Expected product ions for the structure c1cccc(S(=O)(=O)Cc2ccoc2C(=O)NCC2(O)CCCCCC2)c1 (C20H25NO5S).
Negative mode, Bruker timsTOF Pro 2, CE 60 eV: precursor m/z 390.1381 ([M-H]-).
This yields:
{"msms": [[63.963, 16], [77.040, 39], [93.035, 13], [141.002, 100]]}
